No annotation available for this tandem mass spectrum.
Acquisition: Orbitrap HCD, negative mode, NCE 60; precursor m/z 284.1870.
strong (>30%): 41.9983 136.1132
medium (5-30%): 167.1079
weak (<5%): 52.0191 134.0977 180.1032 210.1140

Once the [M-H]- adduct is accounted for, M = 284.1870 + 1.0073 = 285.1943 Da.
Got 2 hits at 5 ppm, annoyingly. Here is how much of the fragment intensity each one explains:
C15H27NO4 +0.9 ppm, 100%
C16H23N5 -3.7 ppm, 46%
No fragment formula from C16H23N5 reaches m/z 41.9983, yet C15H27NO4 explains it as CNO-.
Of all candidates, C15H27NO4 explains the product ions best (+0.9 ppm, RDBE 3).
Explaining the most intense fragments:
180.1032 C10H14NO2-, loss of C5H12O2
167.1079 C10H15O2-, loss of C5H11NO2
136.1132 C9H14N-, loss of C6H12O4
134.0977 C9H12N-, loss of C6H14O4
41.9983 CNO-, loss of C14H26O3; cyanate
The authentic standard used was N-Boc-(R)-2-amino-4-cyclohexylbutanoic acid, C15H27NO4, SMILES CC(C)(C)OC(=O)NC(CCC1CCCCC1)C(=O)O.
Stereo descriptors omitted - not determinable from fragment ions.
